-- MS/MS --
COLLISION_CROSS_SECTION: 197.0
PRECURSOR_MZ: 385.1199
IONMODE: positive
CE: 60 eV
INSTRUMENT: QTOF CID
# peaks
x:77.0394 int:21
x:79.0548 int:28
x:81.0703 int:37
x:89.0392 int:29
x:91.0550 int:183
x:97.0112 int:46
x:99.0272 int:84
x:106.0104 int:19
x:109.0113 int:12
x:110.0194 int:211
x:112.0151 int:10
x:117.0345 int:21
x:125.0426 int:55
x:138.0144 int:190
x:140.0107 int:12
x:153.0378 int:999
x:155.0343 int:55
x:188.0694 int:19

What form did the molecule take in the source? [M+H]+
From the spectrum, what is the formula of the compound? C18H19F3N2O2S
Please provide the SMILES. CCc1sc(C(=O)Nc2cc(C(=O)NCC(F)(F)F)ccc2C)cc1C
